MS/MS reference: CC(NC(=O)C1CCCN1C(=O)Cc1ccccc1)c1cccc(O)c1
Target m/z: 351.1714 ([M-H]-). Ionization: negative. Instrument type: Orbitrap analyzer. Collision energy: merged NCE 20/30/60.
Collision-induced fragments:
113.0715   72, 119.0497   653, 136.0762   78, 233.1293   999, 351.1710   107
